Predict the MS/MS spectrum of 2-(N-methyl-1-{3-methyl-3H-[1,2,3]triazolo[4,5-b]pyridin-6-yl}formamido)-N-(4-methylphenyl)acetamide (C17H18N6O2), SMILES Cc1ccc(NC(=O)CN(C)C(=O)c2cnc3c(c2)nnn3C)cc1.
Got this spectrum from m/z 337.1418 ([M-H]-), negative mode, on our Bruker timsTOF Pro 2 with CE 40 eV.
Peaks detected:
m/z;intensité;attribution
146.0363;100;C7H4N3O-
160.0518;76;
90.0231;73;
118.0173;49;
188.0590;49;C8H6N5O-
106.0671;46;C7H8N-
161.0590;43;
172.0154;33;
159.0443;32;
133.0515;31;C6H5N4-
104.0386;26;
117.0465;22;
Collision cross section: 188.1
